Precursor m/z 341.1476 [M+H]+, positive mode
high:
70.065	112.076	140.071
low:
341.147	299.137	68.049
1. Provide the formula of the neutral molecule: C17H19F3N2O2
2. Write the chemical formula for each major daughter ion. 140.071 C7H10NO2+, 112.076 C6H10NO+, 70.065 C4H8N+
3. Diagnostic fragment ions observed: 70.065 = pyrrolinium (proline/pyrrolidine immonium)
4. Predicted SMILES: CC(=O)N1CCCC1C(=O)NC1(c2ccc(C(F)(F)F)cc2)CC1
5. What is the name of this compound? (2R)-1-acetyl-N-{1-[4-(trifluoromethyl)phenyl]cyclopropyl}pyrrolidine-2-carboxamide
6. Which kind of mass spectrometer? Bruker timsTOF Pro 2
7. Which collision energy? 20/40/60 eV combined
8. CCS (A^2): 179.9
